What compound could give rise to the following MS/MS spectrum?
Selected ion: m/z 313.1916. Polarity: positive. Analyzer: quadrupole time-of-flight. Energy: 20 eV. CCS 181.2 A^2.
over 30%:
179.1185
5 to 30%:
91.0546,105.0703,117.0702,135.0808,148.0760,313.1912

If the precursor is [M+H]+, then M = 313.1916 - 1.0073 = 312.1843 Da.
Searched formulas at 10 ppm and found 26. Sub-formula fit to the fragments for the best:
C19H24N2O2 +1.7 ppm, 100%
C16H25FN2O3 -1.9 ppm, 100%
C12H21FN8O +6.7 ppm, 100%
C16H28N2O2S -9.1 ppm, 100%
Equal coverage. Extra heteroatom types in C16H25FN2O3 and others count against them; C19H24N2O2 stands (+1.7 ppm, RDBE 9).
Can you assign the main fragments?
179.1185 C10H15N2O+, loss of C9H10O
148.0760 C9H10NO+, loss of C10H15NO
117.0702 C9H9+, loss of C10H16N2O2
105.0703 C8H9+, loss of C11H16N2O2
91.0546 C7H7+, loss of C12H18N2O2; benzyl/tropylium
Pieces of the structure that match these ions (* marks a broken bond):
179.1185 *N(C)Cc1ccc(C(=O)NC)cc1
148.0760 *Cc1ccc(C(=O)NC)cc1
117.0702 *CCC(*)c1ccccc1
105.0703 *CC(*)c1ccccc1
Verdict: CNC(=O)c1ccc(CN(C)C(CCO)c2ccccc2)cc1 (formula C19H24N2O2).
